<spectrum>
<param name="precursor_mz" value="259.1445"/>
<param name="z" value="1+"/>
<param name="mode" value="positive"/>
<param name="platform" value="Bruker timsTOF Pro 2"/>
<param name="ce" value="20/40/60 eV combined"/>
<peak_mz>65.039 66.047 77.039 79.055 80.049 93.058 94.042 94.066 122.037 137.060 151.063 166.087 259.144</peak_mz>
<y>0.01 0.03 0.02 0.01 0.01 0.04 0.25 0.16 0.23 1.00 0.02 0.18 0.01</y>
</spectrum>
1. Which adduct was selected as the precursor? [M+H]+
2. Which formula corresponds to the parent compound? C15H18N2O2
3. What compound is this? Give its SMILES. COc1ccc(CN(C)Cc2cccnc2)cc1O
